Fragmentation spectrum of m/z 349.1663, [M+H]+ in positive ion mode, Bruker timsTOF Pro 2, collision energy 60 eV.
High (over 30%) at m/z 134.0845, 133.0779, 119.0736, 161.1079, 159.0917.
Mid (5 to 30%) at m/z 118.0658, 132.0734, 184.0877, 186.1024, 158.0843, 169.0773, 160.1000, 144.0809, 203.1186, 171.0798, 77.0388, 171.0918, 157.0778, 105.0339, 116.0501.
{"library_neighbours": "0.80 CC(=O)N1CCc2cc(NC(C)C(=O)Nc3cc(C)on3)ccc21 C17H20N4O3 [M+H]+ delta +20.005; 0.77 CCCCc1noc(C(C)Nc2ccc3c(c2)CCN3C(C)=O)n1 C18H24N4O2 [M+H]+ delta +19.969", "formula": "C20H20N4O2", "smiles": "CC(=O)N1CCc2cc(NC(C)c3nnc(-c4ccccc4)o3)ccc21", "name": "1-(5-{[1-(5-phenyl-1,3,4-oxadiazol-2-yl)ethyl]amino}-2,3-dihydro-1H-indol-1-yl)ethan-1-one"}
